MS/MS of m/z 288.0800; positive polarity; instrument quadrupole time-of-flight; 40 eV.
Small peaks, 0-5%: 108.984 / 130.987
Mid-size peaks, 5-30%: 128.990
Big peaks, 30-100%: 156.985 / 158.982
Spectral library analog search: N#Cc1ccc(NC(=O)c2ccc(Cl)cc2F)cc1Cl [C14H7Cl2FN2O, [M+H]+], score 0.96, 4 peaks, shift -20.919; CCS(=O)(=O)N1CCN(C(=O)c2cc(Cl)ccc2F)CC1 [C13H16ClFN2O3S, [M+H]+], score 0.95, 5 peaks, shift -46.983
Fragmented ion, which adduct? [M+H]+
Neutral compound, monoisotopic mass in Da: 287.0724
What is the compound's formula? C13H15ClFNO3
Structural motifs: carboxylic acid; amide; benzene ring; aryl fluoride; aryl chloride
Molecular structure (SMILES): CC(C)CC(NC(=O)c1c(F)cccc1Cl)C(=O)O
